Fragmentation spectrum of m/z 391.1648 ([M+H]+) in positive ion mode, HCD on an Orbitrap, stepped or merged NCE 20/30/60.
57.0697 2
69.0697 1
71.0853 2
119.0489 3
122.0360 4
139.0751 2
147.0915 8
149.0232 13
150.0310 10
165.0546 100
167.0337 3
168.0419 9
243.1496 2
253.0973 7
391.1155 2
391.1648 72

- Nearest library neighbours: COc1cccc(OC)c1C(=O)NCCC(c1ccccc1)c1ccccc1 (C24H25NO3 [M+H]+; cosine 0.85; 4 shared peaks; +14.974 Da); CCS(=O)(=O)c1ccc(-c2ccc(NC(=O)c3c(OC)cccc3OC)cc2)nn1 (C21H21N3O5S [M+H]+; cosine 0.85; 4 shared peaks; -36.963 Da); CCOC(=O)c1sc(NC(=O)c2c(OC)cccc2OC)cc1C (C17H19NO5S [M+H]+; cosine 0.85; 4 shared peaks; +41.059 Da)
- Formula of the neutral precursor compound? C23H22N2O4
- SMILES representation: COc1cccc(OC)c1C(=O)Nc1cccc(NC(=O)c2ccccc2C)c1
